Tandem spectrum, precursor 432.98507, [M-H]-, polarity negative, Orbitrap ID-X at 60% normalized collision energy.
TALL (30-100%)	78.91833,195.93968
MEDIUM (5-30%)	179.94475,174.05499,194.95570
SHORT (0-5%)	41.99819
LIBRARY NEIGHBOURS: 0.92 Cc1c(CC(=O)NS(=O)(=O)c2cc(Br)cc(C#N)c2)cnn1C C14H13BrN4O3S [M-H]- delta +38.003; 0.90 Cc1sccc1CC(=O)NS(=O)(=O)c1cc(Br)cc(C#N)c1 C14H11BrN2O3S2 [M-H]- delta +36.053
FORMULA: C18H15BrN2O4S
FRAGMENTS: 179.94475 C7H3BrN-, 174.05499 C10H8NO2-, 78.91833 Br-
RDBE: 12
SMILES: COc1cccc(C2(C(=O)NS(=O)(=O)c3cc(Br)cc(C#N)c3)CC2)c1
